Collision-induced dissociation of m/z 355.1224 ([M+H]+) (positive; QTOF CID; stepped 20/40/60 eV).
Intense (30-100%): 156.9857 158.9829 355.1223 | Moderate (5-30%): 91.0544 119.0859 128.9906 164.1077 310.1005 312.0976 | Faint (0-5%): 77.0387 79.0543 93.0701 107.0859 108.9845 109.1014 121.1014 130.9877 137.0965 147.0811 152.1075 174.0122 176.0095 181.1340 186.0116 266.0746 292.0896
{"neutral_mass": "354.1146", "precursor_ion": "C17H21ClFN2O3+", "fragments": "310.1005 C16H18ClFNO2+; 156.9857 C7H3ClFO+; 128.9906 C6H3ClF+", "neutral_losses": "CH3NO (formamide (or NH3 + CO)) to 310.1005", "formula": "C17H20ClFN2O3", "rdbe": "8", "groups": "amide; benzene ring; piperidine; aryl fluoride; aryl chloride", "smiles": "NC(=O)C1CCC(C2CCN(C(=O)c3c(F)cccc3Cl)CC2)O1", "name": "(2R,5S)-5-[1-(2-chloro-6-fluorobenzoyl)piperidin-4-yl]oxolane-2-carboxamide"}
